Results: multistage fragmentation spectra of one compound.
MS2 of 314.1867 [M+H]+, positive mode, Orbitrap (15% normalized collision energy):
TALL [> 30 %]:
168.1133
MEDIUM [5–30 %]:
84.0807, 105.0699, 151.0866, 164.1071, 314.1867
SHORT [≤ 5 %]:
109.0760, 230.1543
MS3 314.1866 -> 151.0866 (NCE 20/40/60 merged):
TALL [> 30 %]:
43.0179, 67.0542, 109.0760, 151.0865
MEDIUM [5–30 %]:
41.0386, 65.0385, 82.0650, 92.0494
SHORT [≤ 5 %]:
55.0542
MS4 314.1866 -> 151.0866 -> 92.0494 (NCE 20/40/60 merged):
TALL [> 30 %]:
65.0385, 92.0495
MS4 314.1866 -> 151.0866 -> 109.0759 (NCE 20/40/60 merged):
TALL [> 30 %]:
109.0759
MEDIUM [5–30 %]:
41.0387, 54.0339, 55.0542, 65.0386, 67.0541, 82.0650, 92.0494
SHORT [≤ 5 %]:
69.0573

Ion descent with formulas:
C18H24N3O2+ -(C10H13NO)-> C8H11N2O+ -(C2H5NO)-> C6H6N+
C18H24N3O2+ -(C10H13NO)-> C8H11N2O+ -(C2H2O)-> C6H9N2+
Which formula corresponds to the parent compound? C18H23N3O2
Can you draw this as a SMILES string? Cc1nc(C2(NC(=O)CC(C)c3ccccc3)CCCC2)no1
